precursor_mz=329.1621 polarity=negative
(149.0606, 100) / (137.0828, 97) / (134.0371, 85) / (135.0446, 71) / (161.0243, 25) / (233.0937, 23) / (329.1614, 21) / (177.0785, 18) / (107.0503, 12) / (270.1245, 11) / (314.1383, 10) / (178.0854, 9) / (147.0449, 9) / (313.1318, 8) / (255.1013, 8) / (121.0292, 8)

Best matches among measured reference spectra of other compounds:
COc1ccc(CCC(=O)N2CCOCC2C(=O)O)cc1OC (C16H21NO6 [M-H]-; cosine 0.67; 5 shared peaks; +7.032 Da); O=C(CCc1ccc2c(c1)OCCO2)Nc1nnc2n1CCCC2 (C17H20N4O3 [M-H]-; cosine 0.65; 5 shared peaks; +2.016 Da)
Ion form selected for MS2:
[M-H]-
Candidate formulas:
C16H30Cl2F2 (+0.3 ppm), C17H22N4O3 (+0.6 ppm), C17H30O2S2 (+2.0 ppm), C14H23FN4O4 (-2.9 ppm), C11H24F2N4O5 (-6.4 ppm); 40 CHNOPSFCl formulas within 10 ppm
What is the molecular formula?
C17H22N4O3
Structure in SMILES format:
COc1ccc(CCC(=O)Nc2nnc3n2CCCC3)cc1OC
Instrument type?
Bruker timsTOF Pro 2
CE:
40 eV
Collision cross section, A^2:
184.2
